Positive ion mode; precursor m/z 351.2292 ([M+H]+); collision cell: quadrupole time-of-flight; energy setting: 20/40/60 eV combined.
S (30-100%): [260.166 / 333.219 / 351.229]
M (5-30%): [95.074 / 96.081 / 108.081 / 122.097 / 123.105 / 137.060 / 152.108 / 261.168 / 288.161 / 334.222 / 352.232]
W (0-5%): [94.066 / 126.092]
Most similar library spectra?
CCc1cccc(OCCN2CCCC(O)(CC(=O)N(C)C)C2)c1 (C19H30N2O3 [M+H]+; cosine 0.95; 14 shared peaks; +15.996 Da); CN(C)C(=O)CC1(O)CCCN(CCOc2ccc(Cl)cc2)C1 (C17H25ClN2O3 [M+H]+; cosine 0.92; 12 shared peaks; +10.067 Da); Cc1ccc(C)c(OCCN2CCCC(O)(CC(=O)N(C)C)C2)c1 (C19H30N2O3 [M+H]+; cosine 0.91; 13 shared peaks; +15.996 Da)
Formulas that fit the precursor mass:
C18H35ClO4 (-1.3 ppm), C19H30N2O4 (+3.9 ppm), C14H31ClN6O2 (+6.3 ppm), C14H28F2N6O2 (-6.4 ppm), C16H32ClFN4O (-8.4 ppm); 26 CHNOPSFCl formulas within 10 ppm
Suggest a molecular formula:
C19H30N2O4
Write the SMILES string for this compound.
CCOc1ccccc1OCCN1CCCC(O)(CC(=O)N(C)C)C1
